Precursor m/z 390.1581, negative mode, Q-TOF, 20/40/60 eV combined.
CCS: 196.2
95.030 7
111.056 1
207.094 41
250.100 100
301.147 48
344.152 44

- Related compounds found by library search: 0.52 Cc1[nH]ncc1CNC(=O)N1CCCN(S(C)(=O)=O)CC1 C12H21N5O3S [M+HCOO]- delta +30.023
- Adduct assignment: [M+HCOO]-
- Which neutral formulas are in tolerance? C17H20FN5O2 (-0.6 ppm), C14H21F2N5O3 (-3.9 ppm), C20H27NS2 (+4.1 ppm), C16H25ClFN3O2 (-5.9 ppm), C11H22F3N5O4 (-7.2 ppm); 46 CHNOPSFCl formulas within 10 ppm
- Formula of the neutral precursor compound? C17H20FN5O2
- Suggested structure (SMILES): Cc1[nH]ncc1CNC(=O)N1CCN(C(=O)c2cccc(F)c2)CC1
